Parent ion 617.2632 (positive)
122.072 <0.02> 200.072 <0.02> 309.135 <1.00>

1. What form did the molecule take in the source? [2M+H]+
2. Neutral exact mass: 308.1273
3. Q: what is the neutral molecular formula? C17H16N4O2
4. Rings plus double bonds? 12
5. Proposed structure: O=C(Nc1ccc(Cc2nnc3n2CCC3)cc1)c1ccco1
6. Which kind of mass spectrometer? Bruker timsTOF Pro 2
7. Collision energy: 20/40/60 eV combined
8. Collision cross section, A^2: 238.9
